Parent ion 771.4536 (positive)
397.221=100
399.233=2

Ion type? [2M+Na]+
MONOISOTOPIC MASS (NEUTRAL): 374.2318
Formula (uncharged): C20H30N4O3
Main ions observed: 397.221 C20H30N4NaO3+
MS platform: Bruker timsTOF Pro 2
Energy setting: 40 eV
Collision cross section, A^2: 283.1
